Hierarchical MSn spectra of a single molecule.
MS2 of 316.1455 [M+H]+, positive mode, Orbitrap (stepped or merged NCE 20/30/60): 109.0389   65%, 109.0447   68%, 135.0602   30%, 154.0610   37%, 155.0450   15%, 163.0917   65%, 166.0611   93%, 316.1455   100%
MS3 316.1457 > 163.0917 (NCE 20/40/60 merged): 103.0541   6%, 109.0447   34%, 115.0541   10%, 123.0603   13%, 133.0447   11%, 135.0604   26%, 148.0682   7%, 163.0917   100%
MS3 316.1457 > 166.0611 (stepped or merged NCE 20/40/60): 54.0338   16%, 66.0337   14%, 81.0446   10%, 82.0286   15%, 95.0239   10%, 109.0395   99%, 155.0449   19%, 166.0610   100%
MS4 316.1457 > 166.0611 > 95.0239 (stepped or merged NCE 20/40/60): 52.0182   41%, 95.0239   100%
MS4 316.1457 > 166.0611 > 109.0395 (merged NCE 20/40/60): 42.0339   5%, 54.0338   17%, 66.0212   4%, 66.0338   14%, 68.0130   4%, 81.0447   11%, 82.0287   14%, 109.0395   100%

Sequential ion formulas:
C17H19FN3O2+ -(C6H7N3O2)-> C11H12F+
C17H19FN3O2+ -(C10H11F)-> C7H8N3O2+ -(C3H5NO)-> C4H3N2O+
C17H19FN3O2+ -(C10H11F)-> C7H8N3O2+ -(C2H3NO)-> C5H5N2O+
FORMULA: C17H18FN3O2
SMILES: COc1nccc(C(=O)N2CCCC2Cc2cccc(F)c2)n1
